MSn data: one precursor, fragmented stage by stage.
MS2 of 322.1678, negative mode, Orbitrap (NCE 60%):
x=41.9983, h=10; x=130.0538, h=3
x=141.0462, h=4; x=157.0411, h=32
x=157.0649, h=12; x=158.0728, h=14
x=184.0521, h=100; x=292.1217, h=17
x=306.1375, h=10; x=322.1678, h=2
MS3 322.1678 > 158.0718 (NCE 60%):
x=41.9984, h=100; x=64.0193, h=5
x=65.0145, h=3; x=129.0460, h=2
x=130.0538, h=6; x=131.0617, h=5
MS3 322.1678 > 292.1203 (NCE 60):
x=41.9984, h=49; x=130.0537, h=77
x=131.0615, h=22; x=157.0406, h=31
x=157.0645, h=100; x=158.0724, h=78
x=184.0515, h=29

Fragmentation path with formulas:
C18H20N5O- -(C9H12N2O)-> C9H8N3-
C18H20N5O- -(C2H6)-> C16H14N5O-
Precursor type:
[M-H]-
What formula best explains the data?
C18H21N5O
Identify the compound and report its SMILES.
Cn1cc(C(=O)Nc2cccc(-c3cn[nH]c3)c2)c(C(C)(C)C)n1
